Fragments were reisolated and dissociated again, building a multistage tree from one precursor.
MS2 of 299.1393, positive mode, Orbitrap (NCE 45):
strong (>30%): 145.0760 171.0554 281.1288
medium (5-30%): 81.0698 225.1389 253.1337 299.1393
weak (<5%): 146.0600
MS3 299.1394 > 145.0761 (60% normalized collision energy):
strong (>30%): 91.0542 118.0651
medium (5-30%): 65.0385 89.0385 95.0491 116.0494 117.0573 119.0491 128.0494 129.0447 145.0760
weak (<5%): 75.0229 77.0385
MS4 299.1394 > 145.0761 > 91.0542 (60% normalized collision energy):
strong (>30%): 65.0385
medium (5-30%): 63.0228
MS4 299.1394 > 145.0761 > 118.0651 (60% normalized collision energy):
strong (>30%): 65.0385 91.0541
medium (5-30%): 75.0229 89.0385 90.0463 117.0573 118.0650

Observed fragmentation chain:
C17H19N2O3+ -(C8H10O3)-> C9H9N2+ -(C2H2N2)-> C7H7+
C17H19N2O3+ -(C8H10O3)-> C9H9N2+ -(CHN)-> C8H8N+
ADDUCT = [M+H]+
FORMULA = C17H18N2O3
SMILES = c1(NC(=O)C2CCCCC2C(=O)O)cnc2ccccc2c1
